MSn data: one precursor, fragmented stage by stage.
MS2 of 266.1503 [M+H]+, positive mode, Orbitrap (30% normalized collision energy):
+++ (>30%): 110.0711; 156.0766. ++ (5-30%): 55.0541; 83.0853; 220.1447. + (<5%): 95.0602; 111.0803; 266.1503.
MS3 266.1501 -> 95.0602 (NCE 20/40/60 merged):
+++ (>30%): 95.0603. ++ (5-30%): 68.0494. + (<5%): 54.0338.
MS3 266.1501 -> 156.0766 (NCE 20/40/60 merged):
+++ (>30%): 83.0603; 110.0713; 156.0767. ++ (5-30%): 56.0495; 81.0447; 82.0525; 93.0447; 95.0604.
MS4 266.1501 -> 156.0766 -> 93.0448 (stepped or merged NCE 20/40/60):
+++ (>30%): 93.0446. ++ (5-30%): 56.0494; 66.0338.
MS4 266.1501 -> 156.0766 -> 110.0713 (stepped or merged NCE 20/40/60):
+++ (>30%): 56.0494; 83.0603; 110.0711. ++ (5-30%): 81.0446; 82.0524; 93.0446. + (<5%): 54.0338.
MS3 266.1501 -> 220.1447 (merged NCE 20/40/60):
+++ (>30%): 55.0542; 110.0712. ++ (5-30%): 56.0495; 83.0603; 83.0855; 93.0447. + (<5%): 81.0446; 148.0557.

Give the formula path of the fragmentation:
C13H20N3O3+ -(C8H13NO3)-> C5H7N2+
C13H20N3O3+ -(C7H10O)-> C6H10N3O2+ -(CH5NO2)-> C5H5N2+
C13H20N3O3+ -(C7H10O)-> C6H10N3O2+ -(CH2O2)-> C5H8N3+
C13H20N3O3+ -(CH2O2)-> C12H18N3O+
1. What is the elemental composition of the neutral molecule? C13H19N3O3
2. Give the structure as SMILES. CC1(C)CC(C(=O)NC(Cc2cnc[nH]2)C(=O)O)C1
